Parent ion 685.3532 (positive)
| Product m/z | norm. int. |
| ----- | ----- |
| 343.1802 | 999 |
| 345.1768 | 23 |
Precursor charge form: [2M+H]+. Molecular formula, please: C15H26N4O3S. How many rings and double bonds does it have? 5. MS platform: Bruker timsTOF Pro 2. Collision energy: 20 eV. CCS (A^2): 258.8.
